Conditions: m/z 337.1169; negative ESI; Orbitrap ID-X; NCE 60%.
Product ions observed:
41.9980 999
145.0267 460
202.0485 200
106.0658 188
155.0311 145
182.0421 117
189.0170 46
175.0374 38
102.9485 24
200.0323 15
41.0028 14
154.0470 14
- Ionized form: [M-H]-
- what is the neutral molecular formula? C17H17F3N2O2
- Functional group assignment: alcohol; urea; benzene ring; trifluoromethyl
- Enter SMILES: Cc1ccc(NC(=O)NCC(O)c2ccc(C(F)(F)F)cc2)cc1
